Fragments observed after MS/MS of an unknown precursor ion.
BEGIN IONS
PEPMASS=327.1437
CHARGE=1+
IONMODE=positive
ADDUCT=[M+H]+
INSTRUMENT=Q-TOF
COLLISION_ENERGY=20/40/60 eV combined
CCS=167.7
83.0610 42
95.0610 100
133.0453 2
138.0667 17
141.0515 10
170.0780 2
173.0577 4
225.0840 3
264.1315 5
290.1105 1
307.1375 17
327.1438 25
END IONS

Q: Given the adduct [M+H]+, what is the neutral mass? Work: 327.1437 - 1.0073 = 326.1364 Da.
Accurate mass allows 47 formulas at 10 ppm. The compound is C15H17F3N4O (+3.0 ppm, 8 rings plus double bonds).
Breaking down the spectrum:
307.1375 C15H17F2N4O+, loss of hydrogen fluoride (FH)
225.0840 C11H11F2N2O+, loss of C4H7FN2
173.0577 C9H8F3+, loss of C6H10N4O
141.0515 C8H7F2+, loss of C7H11FN4O
138.0667 C6H8N3O+, loss of C9H10F3N
83.0610 C4H7N2+, loss of C11H11F3N2O
Everything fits Cc1cc(C(F)(F)F)ccc1CNC(=O)NCc1cnn(C)c1, a C15H17F3N4O molecule.
